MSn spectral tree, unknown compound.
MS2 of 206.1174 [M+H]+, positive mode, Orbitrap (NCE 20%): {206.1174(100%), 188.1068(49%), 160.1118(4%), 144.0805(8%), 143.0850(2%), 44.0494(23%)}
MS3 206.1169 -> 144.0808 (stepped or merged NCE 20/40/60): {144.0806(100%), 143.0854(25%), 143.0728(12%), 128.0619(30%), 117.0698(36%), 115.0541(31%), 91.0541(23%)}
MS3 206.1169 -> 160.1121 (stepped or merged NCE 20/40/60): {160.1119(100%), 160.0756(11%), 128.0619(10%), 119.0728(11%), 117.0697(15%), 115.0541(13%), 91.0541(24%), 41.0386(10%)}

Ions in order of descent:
C12H16NO2+ -(C2H6O2)-> C10H10N+
C12H16NO2+ -(CH2O2)-> C11H14N+
FORMULA: C12H15NO2
SMILES: O=C(O)C1CNCC(c2ccccc2)C1
